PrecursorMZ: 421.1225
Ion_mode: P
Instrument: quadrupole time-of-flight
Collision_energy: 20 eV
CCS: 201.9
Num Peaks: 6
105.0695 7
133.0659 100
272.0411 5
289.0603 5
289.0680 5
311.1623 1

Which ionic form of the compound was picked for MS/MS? [M+H]+. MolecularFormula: C20H21FN2O5S. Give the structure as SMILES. O=C(NC1CCOc2ccccc21)c1ccc(F)c(S(=O)(=O)N2CCOCC2)c1.
